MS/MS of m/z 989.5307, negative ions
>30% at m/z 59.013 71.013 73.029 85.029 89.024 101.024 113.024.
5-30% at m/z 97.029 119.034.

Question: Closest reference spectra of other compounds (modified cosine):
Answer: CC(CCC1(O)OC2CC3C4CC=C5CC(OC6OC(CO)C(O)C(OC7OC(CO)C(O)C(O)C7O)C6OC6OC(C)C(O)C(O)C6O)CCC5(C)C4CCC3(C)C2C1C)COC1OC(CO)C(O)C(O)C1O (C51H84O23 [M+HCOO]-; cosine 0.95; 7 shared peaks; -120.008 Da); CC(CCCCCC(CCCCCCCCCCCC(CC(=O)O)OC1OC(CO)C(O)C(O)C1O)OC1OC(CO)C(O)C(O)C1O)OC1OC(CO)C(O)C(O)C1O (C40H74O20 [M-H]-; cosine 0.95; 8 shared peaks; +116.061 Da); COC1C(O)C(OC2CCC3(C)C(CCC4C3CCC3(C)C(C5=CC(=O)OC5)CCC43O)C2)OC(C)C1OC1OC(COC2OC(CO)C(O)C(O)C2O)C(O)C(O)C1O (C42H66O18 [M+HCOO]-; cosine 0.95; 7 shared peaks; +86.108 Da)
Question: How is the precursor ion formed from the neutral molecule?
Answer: [M+HCOO]-
Question: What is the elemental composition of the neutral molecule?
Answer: C48H80O18
Question: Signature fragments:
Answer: 113.024 = hexuronic-acid or hexose ring fragment, 59.013 = acetate or sugar cross-ring ion
Question: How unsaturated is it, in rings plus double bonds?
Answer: 9
Question: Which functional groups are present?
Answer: alcohol, glycoside
Question: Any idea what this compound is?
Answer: Nepasaikosaponin k
Question: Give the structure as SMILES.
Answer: C1C=C2C3CC(C)(C)CCC3(CO)C(O)CC2(C)C2(C)CCC3C(C)(CO)C(OC4OC(COC5OC(CO)C(O)C(O)C5O)C(OC5OC(C)C(O)C(O)C5O)C(O)C4O)CCC3(C)C12
Question: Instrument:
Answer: Orbitrap ID-X
Question: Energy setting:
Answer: NCE 60%
